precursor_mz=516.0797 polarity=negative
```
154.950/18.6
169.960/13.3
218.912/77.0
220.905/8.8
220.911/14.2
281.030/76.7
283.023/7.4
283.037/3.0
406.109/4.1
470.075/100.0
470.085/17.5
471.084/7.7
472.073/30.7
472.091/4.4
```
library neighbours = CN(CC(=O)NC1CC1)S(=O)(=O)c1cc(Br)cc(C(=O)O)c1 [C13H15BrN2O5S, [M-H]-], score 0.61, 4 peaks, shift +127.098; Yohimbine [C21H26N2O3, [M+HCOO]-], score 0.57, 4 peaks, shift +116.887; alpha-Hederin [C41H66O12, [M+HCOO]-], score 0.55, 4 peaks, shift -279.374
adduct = [M+HCOO]-
formula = C19H26BrN3O4S
neutral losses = CH2O2 (formic acid from the adduct) to 470.075
smiles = O=C(NCCC(=O)N1CCCC1)C1CCCCN1S(=O)(=O)c1ccc(Br)cc1
instrument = Bruker timsTOF Pro 2
collision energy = 20/40/60 eV combined
ccs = 206.6
